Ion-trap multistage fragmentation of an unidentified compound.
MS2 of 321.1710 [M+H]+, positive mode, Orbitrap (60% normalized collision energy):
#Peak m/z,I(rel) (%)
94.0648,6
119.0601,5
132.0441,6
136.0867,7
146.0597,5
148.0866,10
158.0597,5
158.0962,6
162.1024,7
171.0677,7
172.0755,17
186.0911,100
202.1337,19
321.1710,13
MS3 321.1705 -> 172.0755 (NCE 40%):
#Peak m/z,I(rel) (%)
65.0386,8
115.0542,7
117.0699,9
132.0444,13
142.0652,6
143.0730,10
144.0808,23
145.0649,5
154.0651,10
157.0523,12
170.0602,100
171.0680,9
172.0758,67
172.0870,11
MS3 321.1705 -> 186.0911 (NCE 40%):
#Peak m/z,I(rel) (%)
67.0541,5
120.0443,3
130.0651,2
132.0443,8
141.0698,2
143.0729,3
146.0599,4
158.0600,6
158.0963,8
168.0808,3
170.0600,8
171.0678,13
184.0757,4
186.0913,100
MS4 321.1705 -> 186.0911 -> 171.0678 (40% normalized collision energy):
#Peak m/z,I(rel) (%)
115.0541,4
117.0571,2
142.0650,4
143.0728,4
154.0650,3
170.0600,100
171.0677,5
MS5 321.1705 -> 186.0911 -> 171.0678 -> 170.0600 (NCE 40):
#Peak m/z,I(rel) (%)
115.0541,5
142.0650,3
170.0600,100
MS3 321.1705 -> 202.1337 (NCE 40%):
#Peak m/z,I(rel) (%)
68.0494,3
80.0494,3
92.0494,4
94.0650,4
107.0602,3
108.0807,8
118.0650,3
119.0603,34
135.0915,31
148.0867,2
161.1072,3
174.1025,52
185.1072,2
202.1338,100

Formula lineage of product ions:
C19H21N4O+ -(C8H11N3)-> C11H10NO+
C19H21N4O+ -(C7H9N3)-> C12H12NO+ -(CH3)-> C11H9NO+ -(H)-> C11H8NO+
C19H21N4O+ -(C7H5NO)-> C12H16N3+
{"formula": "C19H20N4O", "smiles": "c1ccc2oc(C3CCCN(c4ccnc(C5CC5)n4)C3)nc2c1"}
